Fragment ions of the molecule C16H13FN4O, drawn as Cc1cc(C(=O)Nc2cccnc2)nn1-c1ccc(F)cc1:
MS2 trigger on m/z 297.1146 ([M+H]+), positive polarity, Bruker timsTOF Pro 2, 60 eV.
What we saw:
78.034 10
83.030 6
95.030 14
107.030 13
109.045 13
121.040 100
133.033 8
134.041 21
135.048 39
148.057 12
160.043 46
203.062 9
CCS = 176.4
